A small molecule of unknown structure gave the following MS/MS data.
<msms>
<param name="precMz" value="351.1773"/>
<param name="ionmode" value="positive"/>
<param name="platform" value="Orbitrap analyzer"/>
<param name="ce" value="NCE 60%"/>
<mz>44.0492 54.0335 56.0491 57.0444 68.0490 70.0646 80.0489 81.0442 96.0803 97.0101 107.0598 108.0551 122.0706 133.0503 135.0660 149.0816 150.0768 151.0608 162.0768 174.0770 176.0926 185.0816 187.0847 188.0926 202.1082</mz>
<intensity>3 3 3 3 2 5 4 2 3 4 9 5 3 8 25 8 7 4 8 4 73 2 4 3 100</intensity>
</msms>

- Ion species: [M+H]+
- Write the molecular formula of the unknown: C16H18N10
- SMILES: Cc1nnc2ccc(N3CCN(c4ncnc5c4ncn5C)CC3)nn12
